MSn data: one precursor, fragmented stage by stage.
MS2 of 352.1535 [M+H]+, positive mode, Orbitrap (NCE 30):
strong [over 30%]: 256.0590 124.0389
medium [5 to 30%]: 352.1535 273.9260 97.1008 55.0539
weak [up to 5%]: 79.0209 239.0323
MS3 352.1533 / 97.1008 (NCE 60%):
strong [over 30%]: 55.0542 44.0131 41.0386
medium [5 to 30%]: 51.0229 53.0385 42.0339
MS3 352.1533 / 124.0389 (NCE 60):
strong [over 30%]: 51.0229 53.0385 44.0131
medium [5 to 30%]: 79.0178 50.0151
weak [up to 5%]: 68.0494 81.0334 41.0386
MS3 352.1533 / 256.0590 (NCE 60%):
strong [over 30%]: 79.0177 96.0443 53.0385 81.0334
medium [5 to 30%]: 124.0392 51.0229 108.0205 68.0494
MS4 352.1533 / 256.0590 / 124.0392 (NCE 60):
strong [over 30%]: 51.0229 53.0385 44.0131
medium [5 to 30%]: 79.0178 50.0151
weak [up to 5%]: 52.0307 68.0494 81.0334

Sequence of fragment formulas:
C16H22F4NO3+, minus C9H9F4NO3 gives C7H13+
C16H22F4NO3+, minus C10H16F4O gives C6H6NO2+
C16H22F4NO3+, minus C7H12 gives C9H10F4NO3+, minus C3H4F4O gives C6H6NO2+
FORMULA	C16H21F4NO3
SMILES	O=C(NC1CCCCCC1)c1ccc(COCC(F)(F)C(F)F)o1
